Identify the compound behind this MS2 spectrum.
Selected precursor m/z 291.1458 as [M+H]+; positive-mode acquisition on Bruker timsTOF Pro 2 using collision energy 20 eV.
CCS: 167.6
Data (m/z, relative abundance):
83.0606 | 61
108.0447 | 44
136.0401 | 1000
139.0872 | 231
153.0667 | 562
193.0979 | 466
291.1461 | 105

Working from [M+H]+: M = 291.1458 - 1.0073 = 290.1385 Da.
18 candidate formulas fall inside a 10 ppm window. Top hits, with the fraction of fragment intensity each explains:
C14H18N4O3 +2.2 ppm, 100%
C9H19ClN8O +5.1 ppm, 100%
C8H19N8O2P +5.7 ppm, 100%
Tie-break: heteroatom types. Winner C14H18N4O3 (+2.2 ppm, RDBE 8); runner-up C9H19ClN8O needs more element kinds.
With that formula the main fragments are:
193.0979 C10H13N2O2+, loss of C4H6N2O
153.0667 C7H9N2O2+, loss of C7H10N2O
139.0872 C7H11N2O+, loss of C7H8N2O2
136.0401 C7H6NO2+, loss of C7H13N3O
83.0606 C4H7N2+, loss of C10H12N2O3
Likely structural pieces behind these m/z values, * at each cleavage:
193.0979 *C(C)(C)NC(=O)c1ncoc1C1CC1
153.0667 *NC(=O)c1ncoc1C1CC1
139.0872 *C(C)(C)c1noc(CC)n1
136.0401 *C(=O)c1ncoc1C1CC1
Structure: CCc1nc(C(C)(C)NC(=O)c2ncoc2C2CC2)no1 (C14H18N4O3).
